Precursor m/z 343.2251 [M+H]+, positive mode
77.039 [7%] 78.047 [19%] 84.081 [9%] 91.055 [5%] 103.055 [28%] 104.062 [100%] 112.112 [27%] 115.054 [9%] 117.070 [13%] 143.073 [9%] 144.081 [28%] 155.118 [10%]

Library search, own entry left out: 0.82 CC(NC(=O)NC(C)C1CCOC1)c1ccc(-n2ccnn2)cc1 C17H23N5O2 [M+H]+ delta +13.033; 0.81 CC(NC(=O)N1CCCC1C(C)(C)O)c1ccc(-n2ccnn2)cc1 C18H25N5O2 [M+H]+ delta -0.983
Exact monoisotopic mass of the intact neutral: 342.2168
Which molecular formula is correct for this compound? C18H26N6O
SMILES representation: CCN1CCC(NC(=O)NC(C)c2ccc(-n3ccnn3)cc2)CC1
Instrument: Bruker timsTOF Pro 2
CE: 60 eV
CCS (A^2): 176.0
